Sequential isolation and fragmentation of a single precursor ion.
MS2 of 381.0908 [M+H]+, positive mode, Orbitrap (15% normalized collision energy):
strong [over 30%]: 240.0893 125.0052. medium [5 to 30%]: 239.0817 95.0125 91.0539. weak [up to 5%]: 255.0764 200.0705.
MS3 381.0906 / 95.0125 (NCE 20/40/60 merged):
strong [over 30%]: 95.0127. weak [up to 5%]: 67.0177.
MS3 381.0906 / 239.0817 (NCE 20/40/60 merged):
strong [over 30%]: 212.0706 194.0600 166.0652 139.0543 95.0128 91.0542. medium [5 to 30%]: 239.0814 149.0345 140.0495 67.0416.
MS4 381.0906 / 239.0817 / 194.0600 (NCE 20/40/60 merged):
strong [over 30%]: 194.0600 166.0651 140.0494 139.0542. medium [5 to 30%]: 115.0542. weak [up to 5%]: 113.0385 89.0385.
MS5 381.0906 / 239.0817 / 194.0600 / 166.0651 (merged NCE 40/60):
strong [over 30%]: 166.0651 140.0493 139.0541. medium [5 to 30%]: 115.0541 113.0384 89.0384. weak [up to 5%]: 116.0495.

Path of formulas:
C20H17N2O4S+, minus C6H6O2S gives C14H11N2O2+, minus CH3NO gives C13H8NO+, minus CO gives C12H8N+
Q: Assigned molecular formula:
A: C20H16N2O4S
Q: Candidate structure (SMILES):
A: O=S(=O)(c1ccccc1)c1nc(-c2ccco2)oc1NCc1ccccc1
